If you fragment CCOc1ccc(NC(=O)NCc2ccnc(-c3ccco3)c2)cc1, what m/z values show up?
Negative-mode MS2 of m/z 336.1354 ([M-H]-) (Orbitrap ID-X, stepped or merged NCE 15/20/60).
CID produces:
strong (>30%): 199.0501 107.0370
medium (5-30%): 336.1336 144.0445 136.0759
